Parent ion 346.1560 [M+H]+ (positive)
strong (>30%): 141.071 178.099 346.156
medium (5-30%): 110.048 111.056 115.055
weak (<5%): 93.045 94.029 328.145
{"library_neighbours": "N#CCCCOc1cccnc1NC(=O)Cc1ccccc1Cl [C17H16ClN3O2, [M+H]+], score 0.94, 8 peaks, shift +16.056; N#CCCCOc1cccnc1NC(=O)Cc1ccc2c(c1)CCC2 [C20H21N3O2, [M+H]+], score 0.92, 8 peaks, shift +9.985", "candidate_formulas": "C11H20FN9OS (-2.4 ppm), C12H21FN7O2P (+2.6 ppm), C21H19N3O2 (+2.9 ppm), C13H29ClNO5P (+4.5 ppm), C10H21F2N5O6 (+7.9 ppm); 60 CHNOPSFCl formulas within 10 ppm", "formula": "C21H19N3O2", "fragments": "178.099 C9H12N3O+, 141.071 C11H9+, 111.056 C5H7N2O+", "smiles": "N#CCCCOc1cccnc1NC(=O)Cc1cccc2ccccc12", "instrument": "Bruker timsTOF Pro 2", "collision_energy": "20/40/60 eV combined", "ccs": "177.1"}
